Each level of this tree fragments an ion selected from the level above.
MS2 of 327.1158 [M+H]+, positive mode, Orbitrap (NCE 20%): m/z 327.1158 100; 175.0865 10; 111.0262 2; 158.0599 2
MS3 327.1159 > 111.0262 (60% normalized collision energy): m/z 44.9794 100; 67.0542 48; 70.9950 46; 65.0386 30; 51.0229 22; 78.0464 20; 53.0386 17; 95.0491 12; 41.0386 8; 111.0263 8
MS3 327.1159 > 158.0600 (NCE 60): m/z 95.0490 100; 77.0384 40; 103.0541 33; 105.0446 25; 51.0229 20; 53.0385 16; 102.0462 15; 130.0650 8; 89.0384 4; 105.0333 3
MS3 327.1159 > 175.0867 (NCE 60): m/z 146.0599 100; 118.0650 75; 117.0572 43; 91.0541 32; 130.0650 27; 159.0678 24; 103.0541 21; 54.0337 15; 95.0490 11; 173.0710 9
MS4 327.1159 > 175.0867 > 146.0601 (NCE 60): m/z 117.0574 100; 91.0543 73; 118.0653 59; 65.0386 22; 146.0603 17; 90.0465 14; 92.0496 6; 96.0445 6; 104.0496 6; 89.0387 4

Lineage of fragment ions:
C18H19N2O2S+ -(C12H12N2O2)-> C6H7S+
C18H19N2O2S+ -(C8H11NOS)-> C10H8NO+
C18H19N2O2S+ -(C8H8OS)-> C10H11N2O+ -(CH3N)-> C9H8NO+
Question: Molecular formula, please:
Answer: C18H18N2O2S
Question: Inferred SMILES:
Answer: Cc1ccsc1CCC(=O)NCc1cncc(-c2ccoc2)c1
